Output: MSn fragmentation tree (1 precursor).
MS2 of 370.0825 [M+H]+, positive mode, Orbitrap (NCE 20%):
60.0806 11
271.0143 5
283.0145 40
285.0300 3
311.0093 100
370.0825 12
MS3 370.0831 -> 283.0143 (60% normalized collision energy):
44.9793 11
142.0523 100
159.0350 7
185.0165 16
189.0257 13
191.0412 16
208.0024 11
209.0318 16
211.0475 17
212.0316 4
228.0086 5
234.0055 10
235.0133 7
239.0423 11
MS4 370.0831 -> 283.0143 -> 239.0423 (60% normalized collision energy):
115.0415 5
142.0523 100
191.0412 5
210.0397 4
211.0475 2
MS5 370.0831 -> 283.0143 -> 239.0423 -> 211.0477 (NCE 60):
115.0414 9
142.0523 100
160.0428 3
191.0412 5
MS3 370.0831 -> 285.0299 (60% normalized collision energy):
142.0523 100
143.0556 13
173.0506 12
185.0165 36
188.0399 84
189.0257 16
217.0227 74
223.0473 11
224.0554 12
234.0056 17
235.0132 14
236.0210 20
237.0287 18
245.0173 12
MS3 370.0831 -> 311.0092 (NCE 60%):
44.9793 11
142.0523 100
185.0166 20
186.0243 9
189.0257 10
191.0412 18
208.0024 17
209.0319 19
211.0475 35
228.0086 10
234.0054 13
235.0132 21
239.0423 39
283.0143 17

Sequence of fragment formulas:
C16H15F3N3O2S+ -(C4H9NO)-> C12H6F3N2OS+ -(CS)-> C11H6F3N2O+ -(CO)-> C10H6F3N2+
C16H15F3N3O2S+ -(C4H7NO)-> C12H8F3N2OS+
C16H15F3N3O2S+ -(C3H9N)-> C13H6F3N2O2S+
Based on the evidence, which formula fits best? C16H14F3N3O2S. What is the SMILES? CCCNC(=O)CSc1nc(-c2ccco2)cc(C(F)(F)F)c1C#N.
